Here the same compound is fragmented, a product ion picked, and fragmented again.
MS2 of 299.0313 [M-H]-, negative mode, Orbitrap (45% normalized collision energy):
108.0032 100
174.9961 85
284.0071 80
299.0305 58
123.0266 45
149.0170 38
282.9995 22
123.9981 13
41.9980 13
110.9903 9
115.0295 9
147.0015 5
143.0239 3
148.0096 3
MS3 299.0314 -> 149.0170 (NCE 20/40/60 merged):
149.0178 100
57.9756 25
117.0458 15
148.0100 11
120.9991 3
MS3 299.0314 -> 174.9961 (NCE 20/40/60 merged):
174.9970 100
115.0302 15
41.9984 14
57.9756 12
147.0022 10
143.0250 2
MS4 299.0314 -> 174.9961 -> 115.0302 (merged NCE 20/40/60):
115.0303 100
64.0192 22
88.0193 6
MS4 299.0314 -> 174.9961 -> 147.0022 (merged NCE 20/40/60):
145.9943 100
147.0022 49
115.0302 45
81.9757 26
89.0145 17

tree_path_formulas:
C15H11N2OS2- -(C8H6OS)-> C7H5N2S-
C15H11N2OS2- -(C7H8S)-> C8H3N2OS- -(COS)-> C7H3N2-
C15H11N2OS2- -(C7H8S)-> C8H3N2OS- -(CO)-> C7H3N2S-
1. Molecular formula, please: C15H12N2OS2
2. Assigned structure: CSc1cccc(C(=O)Nc2ccc3scnc3c2)c1
